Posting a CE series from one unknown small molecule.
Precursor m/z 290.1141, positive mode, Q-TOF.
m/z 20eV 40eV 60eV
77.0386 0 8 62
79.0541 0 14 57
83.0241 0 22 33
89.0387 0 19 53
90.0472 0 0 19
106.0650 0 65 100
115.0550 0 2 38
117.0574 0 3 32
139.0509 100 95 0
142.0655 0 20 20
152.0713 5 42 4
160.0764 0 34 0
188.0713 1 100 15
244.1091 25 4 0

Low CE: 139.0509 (C6H7N2O2+) most intense. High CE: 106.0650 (C7H8N+) most intense.
Adduct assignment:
[M+H]+
Fragment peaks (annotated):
244.1091 C13H14N3O2+; 188.0713 C11H10NO2+; 160.0764 C10H10NO+; 152.0713 C8H10NO2+; 142.0655 C10H8N+; 139.0509 C6H7N2O2+; 117.0574 C8H7N+; 106.0650 C7H8N+
What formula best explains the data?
C14H15N3O4
Best-matching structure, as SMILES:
Cc1noc(CCC(=O)Nc2cccc(CC(=O)O)c2)n1
